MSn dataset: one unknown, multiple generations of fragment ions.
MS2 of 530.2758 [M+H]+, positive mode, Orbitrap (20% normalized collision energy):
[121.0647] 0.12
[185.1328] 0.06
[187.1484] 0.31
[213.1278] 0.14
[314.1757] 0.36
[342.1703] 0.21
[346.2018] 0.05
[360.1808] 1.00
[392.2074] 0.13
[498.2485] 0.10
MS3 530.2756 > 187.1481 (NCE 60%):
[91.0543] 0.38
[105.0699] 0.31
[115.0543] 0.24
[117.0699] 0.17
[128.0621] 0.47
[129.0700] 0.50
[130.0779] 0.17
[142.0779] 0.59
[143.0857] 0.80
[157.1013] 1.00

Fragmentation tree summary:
C29H40NO8+ -(C15H21NO8)-> C14H19+
1. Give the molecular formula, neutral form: C29H39NO8
2. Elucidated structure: CC=CC=CC=CC(=O)OC1C(OC)C2=C(C(=O)N(C(CCC(=O)O)C(=O)O)C2)C2(C)CCCC(C)(C)C12
